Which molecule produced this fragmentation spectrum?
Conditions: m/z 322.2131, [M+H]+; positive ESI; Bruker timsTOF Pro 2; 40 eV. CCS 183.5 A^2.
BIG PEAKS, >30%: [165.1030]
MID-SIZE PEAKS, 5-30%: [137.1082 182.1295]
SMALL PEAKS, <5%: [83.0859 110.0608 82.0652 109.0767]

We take [M+H]+, so the intact neutral weighs 322.2131 - 1.0073 = 321.2058 Da.
Candidate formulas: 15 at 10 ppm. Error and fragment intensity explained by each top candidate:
C10H27N9OS -0.3 ppm, 30%
C17H27N3O3 +1.8 ppm, 98%
C11H28N7O2P +5.0 ppm, 30%
C10H24FN9O2 +6.6 ppm, 30%
We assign C17H27N3O3, which fits the MS/MS peaks best (+1.8 ppm; RDBE = 6).
Interpreting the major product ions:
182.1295 C9H16N3O+, loss of C8H12O2
165.1030 C9H13N2O+, loss of C8H15NO2
137.1082 C8H13N2+, loss of C9H15NO3
Bond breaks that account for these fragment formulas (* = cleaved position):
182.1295 *NCc1c(CC)c(CC)n[nH]c1=O
165.1030 *Cc1c(CC)c(CC)n[nH]c1=O
Confirmed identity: 2-(cyclohexyloxy)-N-[(5,6-diethyl-3-oxo-2,3-dihydropyridazin-4-yl)methyl]acetamide, C17H27N3O3, CCc1n[nH]c(=O)c(CNC(=O)COC2CCCCC2)c1CC
